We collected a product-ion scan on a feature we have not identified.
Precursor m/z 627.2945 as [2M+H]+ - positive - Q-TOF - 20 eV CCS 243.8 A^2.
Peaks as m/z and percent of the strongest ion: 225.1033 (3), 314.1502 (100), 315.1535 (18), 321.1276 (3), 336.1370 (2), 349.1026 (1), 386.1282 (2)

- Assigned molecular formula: C17H19N3O3
- Structure, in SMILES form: Cc1ccc(-n2nc(C(=O)NC(C)C(=O)O)c3c2CCC3)cc1
